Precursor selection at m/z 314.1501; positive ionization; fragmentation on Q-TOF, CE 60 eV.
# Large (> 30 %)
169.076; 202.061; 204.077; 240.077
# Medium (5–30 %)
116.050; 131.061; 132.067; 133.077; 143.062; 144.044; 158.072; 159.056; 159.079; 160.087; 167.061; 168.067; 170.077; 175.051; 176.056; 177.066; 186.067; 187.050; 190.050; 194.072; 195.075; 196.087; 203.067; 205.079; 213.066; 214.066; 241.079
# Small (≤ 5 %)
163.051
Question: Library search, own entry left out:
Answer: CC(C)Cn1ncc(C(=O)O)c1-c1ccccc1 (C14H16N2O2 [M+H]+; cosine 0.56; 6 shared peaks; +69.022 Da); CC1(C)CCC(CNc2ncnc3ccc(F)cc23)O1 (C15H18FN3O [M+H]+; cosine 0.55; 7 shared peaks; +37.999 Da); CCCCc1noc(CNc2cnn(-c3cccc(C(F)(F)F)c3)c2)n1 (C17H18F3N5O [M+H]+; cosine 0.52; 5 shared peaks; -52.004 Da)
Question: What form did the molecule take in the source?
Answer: [M+H]+
Question: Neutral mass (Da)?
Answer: 313.1426
Question: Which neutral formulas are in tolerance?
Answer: C9H21ClFN7O2 (-0.3 ppm), C17H19N3O3 (+0.6 ppm), C14H23ClF3NO (+2.5 ppm), C11H24ClN3O5 (+7.6 ppm); 36 CHNOPSFCl formulas within 10 ppm
Question: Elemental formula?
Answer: C17H19N3O3
Question: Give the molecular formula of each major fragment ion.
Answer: 240.077 C13H10N3O2+; 213.066 C12H9N2O2+; 204.077 C10H10N3O2+; 202.061 C10H8N3O2+; 169.076 C11H9N2+
Question: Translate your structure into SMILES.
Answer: N(C(=O)C1CCC1)c1cc(C(=O)OCC)ccc1-n1ccnc1
Question: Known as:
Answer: ethyl 3-cyclobutaneamido-4-(1H-imidazol-1-yl)benzoate
